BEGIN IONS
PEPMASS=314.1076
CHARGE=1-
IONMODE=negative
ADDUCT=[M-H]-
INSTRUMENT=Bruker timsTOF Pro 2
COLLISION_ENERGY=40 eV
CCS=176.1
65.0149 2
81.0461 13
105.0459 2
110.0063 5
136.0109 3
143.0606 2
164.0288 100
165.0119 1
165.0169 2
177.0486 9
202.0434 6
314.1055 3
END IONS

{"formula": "C15H17N5OS", "smiles": "Cc1cc2c(NC3CCOC3c3nccn3C)ncnc2s1", "name": "6-methyl-N-[(2S,3S)-2-(1-methyl-1H-imidazol-2-yl)oxolan-3-yl]thieno[2,3-d]pyrimidin-4-amine"}
